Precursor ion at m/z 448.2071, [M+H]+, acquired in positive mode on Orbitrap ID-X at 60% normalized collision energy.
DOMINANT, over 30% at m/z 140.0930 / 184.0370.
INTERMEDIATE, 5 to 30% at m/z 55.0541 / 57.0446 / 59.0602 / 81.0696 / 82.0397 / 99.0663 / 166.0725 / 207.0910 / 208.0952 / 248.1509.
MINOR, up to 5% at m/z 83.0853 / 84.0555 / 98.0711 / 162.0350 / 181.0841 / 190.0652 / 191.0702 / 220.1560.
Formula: C21H24F3N7O
Groups: amide; aniline nitrogen; nitrile; benzene ring; trifluoromethyl
Smiles: CNc1nc(C)nc(NC2CCCC(C(=O)NCc3ccc(C#N)cc3C(F)(F)F)C2)n1
